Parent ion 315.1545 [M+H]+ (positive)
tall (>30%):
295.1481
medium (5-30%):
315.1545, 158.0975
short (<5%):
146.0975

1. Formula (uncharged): C15H23FN2O2S
2. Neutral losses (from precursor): FH (hydrogen fluoride) to 295.1481
3. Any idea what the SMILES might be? CC(C)CS(=O)(=O)N1CCC(F)(Cc2ccccn2)CC1
4. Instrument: Bruker timsTOF Pro 2
5. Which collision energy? 20 eV
